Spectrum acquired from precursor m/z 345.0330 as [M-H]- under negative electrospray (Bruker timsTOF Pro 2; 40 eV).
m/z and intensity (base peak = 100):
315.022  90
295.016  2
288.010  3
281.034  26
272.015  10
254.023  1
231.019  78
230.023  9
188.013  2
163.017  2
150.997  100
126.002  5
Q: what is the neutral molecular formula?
C14H10F4N2O2S
What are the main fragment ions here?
315.022 C13H7F4N2OS-; 150.997 C6H3N2OS-; 126.002 C5H4NOS-
Total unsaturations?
9
Connectivity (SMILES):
O=C(Nc1nc2c(s1)COCC2)c1ccc(F)c(C(F)(F)F)c1
